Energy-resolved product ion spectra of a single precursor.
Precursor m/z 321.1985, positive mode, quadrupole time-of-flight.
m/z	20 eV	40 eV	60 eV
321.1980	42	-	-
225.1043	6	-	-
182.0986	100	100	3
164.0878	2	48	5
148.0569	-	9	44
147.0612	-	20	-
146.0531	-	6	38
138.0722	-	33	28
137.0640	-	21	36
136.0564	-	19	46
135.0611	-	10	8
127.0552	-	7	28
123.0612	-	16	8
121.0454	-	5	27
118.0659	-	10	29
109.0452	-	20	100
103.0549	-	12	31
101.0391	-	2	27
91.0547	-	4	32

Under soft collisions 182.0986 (C10H13FNO+) leads; under hard collisions 109.0452 (C7H6F+) leads.
- So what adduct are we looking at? [M+H]+
- Identify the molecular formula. C18H25FN2O2
- SMILES: CCC1(CNC(=O)N2CCOC(c3cccc(F)c3)C2)CCC1
